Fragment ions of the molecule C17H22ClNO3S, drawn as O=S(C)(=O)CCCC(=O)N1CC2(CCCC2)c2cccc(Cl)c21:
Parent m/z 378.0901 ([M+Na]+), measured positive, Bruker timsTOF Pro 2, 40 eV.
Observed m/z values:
77.0407 4; 138.0708 4; 141.0446 4; 170.0198 3; 194.0110 3; 206.0722 5; 230.0730 4; 248.0858 3; 248.1161 4; 254.0923 4; 258.1009 13; 258.1081 3; 276.1149 100; 277.1058 6; 277.1140 4; 378.0918 61
Collision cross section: 183.8
